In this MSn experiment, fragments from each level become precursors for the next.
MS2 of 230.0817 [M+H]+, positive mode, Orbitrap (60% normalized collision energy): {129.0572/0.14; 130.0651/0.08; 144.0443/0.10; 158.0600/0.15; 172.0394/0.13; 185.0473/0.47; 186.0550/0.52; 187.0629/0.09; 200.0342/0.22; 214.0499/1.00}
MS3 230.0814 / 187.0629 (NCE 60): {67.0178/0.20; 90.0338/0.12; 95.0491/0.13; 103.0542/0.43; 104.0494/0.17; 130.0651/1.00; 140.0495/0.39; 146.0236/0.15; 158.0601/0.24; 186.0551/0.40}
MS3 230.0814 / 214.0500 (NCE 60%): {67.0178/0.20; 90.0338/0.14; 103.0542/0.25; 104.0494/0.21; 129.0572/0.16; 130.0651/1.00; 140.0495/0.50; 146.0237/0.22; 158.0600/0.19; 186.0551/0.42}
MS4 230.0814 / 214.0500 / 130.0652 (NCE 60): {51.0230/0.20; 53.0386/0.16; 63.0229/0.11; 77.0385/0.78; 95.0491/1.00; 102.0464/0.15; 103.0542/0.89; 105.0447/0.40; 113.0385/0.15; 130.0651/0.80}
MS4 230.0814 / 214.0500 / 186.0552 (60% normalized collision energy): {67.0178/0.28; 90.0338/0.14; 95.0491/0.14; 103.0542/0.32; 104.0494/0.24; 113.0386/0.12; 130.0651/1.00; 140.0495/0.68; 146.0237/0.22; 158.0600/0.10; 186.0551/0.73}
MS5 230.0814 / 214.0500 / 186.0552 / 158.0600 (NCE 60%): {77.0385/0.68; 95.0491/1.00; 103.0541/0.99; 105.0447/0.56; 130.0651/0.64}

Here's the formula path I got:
C13H12NO3+, minus C2H3O gives C11H9NO2+
C13H12NO3+, minus CH4 gives C12H8NO3+, minus CO gives C11H8NO2+, minus CO gives C10H8NO+
Formula: C13H11NO3
Class: Quinolines and derivatives / Furanoquinolines
Smiles: COc1ccc2nc3occc3c(OC)c2c1
Name: Pteleine
Main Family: Rutaceae
